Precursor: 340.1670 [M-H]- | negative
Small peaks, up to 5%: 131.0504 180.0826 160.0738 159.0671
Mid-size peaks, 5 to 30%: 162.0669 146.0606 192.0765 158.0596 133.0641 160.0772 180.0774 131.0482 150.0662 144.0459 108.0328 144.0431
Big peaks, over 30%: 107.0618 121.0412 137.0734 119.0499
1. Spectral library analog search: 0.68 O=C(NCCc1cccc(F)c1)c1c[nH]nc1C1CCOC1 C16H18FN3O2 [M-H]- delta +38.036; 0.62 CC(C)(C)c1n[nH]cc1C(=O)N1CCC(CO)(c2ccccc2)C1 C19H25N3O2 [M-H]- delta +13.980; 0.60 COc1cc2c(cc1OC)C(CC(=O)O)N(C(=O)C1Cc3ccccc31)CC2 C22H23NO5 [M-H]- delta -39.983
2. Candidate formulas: C19H23N3O3 (+1.0 ppm), C17H25F2N3S (+1.6 ppm), C11H28ClN7OS (-6.4 ppm), C15H29ClFNO4 (-7.7 ppm); 42 CHNOPSFCl formulas within 10 ppm
3. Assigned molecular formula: C19H23N3O3
4. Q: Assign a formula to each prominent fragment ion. 162.0669 C8H8N3O-, 137.0734 C7H9N2O-, 121.0412 C6H5N2O-, 119.0499 C8H7O-, 107.0618 C6H7N2-
5. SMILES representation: COc1ccc2c(c1)CCN(C(=O)c1c[nH]nc1C1CCOC1)CC2
6. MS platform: Bruker timsTOF Pro 2
7. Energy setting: 60 eV
8. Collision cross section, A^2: 190.0
